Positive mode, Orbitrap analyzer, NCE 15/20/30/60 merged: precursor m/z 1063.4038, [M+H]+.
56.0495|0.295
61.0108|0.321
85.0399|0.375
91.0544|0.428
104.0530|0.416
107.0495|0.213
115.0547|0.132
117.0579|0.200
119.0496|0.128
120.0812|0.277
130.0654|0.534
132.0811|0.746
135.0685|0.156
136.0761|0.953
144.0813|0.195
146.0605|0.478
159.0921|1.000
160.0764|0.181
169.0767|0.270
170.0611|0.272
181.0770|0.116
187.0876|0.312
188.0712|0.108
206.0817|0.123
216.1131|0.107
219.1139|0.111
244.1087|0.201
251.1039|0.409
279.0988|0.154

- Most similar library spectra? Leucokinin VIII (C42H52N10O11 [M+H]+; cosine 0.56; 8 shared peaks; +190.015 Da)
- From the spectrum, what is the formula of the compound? C49H62N10O13S2
- Unsaturation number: 24
- Annotation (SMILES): CSCCC(NC(=O)C(Cc1ccc(O)cc1)NC(=O)C(N)CC(=O)O)C(=O)NCC(=O)NC(Cc1c[nH]c2ccccc12)C(=O)NC(CCSC)C(=O)NC(CC(=O)O)C(=O)NC(Cc1ccccc1)C(N)=O
